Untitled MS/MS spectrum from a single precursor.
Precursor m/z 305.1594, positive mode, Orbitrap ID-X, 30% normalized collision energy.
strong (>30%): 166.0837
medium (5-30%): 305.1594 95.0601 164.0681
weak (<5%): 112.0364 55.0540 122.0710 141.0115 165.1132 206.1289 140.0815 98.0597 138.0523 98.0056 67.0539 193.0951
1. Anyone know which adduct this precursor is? [M+H]+
2. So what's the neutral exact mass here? 304.1511
3. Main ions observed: 166.0837 C7H11F3N+; 164.0681 C7H9F3N+; 112.0364 C3H5F3N+; 95.0601 C5H7N2+
4. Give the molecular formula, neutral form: C13H19F3N4O
5. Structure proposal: CC(C(=O)NC1CCN(CC(F)(F)F)CC1)n1cccn1
